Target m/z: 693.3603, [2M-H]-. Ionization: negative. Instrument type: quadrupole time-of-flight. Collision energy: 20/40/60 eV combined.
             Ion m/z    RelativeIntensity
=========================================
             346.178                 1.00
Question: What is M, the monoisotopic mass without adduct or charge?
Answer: 347.1845
Question: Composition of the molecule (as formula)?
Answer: C18H25N3O4
